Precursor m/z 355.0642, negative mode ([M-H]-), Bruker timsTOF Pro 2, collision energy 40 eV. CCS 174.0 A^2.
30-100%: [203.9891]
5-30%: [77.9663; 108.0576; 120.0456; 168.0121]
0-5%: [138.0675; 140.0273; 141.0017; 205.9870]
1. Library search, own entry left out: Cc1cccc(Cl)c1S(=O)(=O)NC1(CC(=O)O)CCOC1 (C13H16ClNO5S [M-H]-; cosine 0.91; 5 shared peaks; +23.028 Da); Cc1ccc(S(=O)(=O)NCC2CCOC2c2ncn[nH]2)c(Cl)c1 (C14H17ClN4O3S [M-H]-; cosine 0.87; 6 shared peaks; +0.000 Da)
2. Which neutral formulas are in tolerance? C14H17ClN4O3S (+1.4 ppm), C20H17FOS2 (+2.8 ppm), C10H21N4O4PS2 (-7.6 ppm), C9H19F2O10P (+8.7 ppm); 144 CHNOPSFCl formulas within 10 ppm
3. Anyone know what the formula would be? C14H17ClN4O3S
4. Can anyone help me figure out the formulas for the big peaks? 203.9891 C7H7ClNO2S-, 168.0121 C7H6NO2S-, 141.0017 C6H5O2S-, 108.0576 C5H6N3-, 77.9663 NO2S-
5. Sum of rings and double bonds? 8
6. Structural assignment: Cc1cccc(Cl)c1S(=O)(=O)NCC1CCOC1c1ncn[nH]1
